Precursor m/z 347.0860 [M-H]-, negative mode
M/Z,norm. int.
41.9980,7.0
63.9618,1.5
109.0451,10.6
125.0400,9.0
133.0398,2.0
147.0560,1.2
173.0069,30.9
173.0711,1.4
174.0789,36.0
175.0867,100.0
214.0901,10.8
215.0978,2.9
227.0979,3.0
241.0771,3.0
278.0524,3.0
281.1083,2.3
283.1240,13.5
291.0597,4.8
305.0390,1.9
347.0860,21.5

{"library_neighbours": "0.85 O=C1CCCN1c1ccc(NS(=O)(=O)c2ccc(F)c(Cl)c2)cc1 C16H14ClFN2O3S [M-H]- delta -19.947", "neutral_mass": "348.0944", "formula": "C17H17FN2O3S", "fragments": "175.0867 C10H11N2O-, 174.0789 C10H10N2O-, 109.0451 C7H6F-, 41.9980 CNO-", "groups": "lactam; aniline nitrogen; sulfonamide; benzene ring; aryl fluoride", "smiles": "Cc1cc(S(=O)(=O)Nc2ccc(N3CCCC3=O)cc2)ccc1F", "instrument": "Orbitrap ID-X", "collision_energy": "60% (normalized)"}
